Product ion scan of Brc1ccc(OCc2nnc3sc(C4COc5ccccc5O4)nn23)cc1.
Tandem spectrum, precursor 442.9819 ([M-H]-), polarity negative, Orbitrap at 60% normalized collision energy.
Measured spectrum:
57.9750=11 | 78.9182=66 | 109.0288=7 | 170.9441=100
